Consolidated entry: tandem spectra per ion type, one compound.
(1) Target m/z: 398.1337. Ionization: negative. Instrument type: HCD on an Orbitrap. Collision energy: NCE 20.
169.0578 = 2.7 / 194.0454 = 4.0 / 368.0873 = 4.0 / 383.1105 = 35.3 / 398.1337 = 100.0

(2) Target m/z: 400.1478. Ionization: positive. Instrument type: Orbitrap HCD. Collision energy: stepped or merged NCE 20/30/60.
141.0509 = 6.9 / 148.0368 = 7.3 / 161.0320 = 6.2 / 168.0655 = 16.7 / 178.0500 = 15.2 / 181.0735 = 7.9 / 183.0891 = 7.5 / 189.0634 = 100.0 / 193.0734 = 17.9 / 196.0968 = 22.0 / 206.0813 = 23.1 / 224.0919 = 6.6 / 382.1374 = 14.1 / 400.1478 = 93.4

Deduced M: 399.1410 from 398.1337 as [M-H]-, 399.1405 from 400.1478 as [M+H]+.
Q: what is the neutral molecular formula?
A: C18H20F3N3O4
Q: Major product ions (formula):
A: from the [M+H]+ precursor, 206.0813 C11H12NO3+; 196.0968 C10H14NO3+; 193.0734 C10H11NO3+; 189.0634 C8H8F3N2+; 168.0655 C8H10NO3+
Q: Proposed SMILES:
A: COc1c(OC)cc(NC(=O)Cn2nc(C(F)(F)F)c3c2CCC3)cc1OC
